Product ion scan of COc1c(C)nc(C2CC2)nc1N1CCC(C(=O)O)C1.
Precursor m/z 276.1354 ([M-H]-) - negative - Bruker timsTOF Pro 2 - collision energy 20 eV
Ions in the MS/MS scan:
ABUNDANT (above 30% of base peak): 232.146 [C13H18N3O-]	276.136 [C14H18N3O3-] | LESS ABUNDANT (5-30%): 163.075	217.122 | LOW ABUNDANCE (below 5%): 176.082 [C9H10N3O-]	178.100 [C9H12N3O-]
